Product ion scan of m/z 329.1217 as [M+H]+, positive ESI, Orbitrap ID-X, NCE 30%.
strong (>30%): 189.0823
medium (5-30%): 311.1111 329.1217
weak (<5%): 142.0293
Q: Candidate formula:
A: C17H14F2N4O
Q: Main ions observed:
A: 311.1111 C17H13F2N4+, 189.0823 C11H10FN2+
Q: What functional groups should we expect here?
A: amide; benzene ring; pyridine; pyrazole; aryl fluoride
Q: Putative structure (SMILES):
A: O=C(NCCc1ccn(-c2ccc(F)cc2)n1)c1ccc(F)cn1
